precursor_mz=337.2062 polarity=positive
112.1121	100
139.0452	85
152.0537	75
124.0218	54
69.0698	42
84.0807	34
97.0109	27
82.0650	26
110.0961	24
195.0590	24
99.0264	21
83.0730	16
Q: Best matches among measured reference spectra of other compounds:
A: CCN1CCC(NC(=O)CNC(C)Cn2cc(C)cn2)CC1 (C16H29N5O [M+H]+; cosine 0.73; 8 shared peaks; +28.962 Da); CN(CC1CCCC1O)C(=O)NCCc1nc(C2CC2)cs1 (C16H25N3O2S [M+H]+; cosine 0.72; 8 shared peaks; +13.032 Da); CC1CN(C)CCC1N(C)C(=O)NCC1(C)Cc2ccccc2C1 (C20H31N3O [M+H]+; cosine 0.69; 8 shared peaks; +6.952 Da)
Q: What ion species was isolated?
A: [M+H]+
Q: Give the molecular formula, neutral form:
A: C17H28N4OS
Q: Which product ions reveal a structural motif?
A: 84.0807 = tetrahydropyridinium (piperidine type)
Q: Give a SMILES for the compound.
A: CC1CN(C)CCC1N(C)C(=O)NCCc1nc(C2CC2)cs1
Q: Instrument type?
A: Bruker timsTOF Pro 2
Q: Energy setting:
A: 60 eV
Q: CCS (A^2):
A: 184.5
